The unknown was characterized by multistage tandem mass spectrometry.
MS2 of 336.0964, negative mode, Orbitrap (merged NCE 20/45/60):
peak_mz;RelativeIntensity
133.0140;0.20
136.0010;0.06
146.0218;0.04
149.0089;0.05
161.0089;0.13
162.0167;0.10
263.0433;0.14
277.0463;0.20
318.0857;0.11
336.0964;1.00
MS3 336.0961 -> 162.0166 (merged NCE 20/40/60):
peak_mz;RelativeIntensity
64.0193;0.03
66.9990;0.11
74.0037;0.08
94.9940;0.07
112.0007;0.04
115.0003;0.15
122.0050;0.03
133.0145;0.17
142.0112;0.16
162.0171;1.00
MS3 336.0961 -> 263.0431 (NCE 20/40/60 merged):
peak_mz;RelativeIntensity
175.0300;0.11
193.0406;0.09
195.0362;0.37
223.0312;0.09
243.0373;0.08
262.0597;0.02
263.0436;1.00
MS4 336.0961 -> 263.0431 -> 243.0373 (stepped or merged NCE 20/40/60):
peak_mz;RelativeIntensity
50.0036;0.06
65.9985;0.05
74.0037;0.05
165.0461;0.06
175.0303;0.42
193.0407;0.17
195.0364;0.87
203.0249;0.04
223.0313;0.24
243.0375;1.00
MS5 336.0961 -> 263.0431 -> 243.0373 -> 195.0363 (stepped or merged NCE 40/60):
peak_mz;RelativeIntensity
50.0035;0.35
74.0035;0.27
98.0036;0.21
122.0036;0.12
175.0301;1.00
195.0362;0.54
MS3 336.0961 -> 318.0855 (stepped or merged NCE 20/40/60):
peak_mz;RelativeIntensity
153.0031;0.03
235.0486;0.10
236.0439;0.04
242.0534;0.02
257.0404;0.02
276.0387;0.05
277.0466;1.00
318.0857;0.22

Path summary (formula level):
C16H13F3N3O2- -(H2O)-> C16H11F3N3O-
Which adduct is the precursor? [M-H]-
Identify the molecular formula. C16H14F3N3O2
Translate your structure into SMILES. O=C(c1cc(C(F)(F)F)c[nH]c1=O)N(Cc1ccccn1)C1CC1
